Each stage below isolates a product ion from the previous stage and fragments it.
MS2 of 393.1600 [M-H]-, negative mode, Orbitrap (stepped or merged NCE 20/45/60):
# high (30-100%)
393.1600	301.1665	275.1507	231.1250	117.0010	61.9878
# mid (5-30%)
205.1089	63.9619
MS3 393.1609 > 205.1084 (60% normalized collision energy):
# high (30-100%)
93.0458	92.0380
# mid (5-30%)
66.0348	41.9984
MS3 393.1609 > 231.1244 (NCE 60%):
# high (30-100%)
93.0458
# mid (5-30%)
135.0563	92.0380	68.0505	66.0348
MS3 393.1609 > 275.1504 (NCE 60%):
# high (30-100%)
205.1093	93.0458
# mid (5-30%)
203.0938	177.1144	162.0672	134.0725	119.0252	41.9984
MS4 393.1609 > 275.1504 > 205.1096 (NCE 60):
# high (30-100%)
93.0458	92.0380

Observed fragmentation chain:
C18H25N4O4S- -(C8H12O3S)-> C10H13N4O-
C18H25N4O4S- -(C6H10O3S)-> C12H15N4O-
C18H25N4O4S- -(C4H6O2S)-> C14H19N4O2- -(C4H6O)-> C10H13N4O-
1. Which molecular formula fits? C18H26N4O4S
2. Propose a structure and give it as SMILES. O=S1(=O)CCC(N2CCN(C(=O)c3ccnc(NC(=O)C(C)C)c3)CC2)C1
